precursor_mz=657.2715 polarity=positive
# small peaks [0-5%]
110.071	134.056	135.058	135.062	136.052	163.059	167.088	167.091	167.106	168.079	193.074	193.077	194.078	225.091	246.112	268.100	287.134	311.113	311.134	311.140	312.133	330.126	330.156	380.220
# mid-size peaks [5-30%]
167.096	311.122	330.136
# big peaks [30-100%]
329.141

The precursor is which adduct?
[2M+H]+
What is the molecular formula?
C17H17FN4O2
Structure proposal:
CN1CCn2nc(NC(=O)C3CC3c3ccc(F)cc3)cc2C1=O
Instrument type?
Bruker timsTOF Pro 2
Which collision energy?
stepped 20/40/60 eV
